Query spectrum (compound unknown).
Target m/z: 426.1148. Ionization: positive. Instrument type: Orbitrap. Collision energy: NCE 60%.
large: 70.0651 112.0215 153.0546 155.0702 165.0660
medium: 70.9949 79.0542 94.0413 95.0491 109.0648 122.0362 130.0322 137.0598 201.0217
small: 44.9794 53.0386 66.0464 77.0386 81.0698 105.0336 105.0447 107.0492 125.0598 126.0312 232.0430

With [M+H]+ as the ion type, we get M = 426.1148 - 1.0073 = 425.1075.
Tolerance 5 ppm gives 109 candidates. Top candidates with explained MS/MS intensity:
C18H23N3O5S2 -0.9 ppm, 100%
C16H17F2N7O3S -1.5 ppm, 100%
C12H24N7O4PS2 +1.5 ppm, 99%
C15H21F2N3O7S +1.6 ppm, 99%
Parsimony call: C18H23N3O5S2 (-0.9 ppm, RDBE 9) beats C16H17F2N7O3S, which covers the fragments equally but needs more heteroatom kinds.
Which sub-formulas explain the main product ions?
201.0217 C8H9O4S+, loss of C10H15N3OS
137.0598 C8H9O2+, loss of C10H15N3O3S2
122.0362 C7H6O2+, loss of C11H18N3O3S2
112.0215 C5H6NS+, loss of C13H18N2O5S
109.0648 C7H9O+, loss of C11H15N3O4S2
95.0491 C6H7O+, loss of C12H17N3O4S2
94.0413 C6H6O+, loss of C12H18N3O4S2
79.0542 C6H7+, loss of C12H17N3O5S2
70.0651 C4H8N+, loss of C14H16N2O5S2; pyrrolinium (proline/pyrrolidine immonium)
Our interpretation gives 1-[(3,4-DIMETHOXYPHENYL)SULFONYL]-N-[(2-METHYL-1,3-THIAZOL-4-YL)METHYL]PROLINAMIDE (C18H23N3O5S2): COc1ccc(S(=O)(=O)N2CCCC2C(=O)NCc2csc(C)n2)cc1OC
Stereochemistry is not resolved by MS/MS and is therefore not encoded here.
